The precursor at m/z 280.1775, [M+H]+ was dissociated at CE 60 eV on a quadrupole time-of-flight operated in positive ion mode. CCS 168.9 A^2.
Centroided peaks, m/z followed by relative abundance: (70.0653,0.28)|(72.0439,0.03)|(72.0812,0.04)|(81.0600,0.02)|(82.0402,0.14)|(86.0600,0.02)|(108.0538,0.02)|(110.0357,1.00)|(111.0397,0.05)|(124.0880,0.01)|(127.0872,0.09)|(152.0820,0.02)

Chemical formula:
C13H21N5O2
Compound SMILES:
CCCn1cc(NC(=O)N2CCCN(C)C(=O)C2)cn1
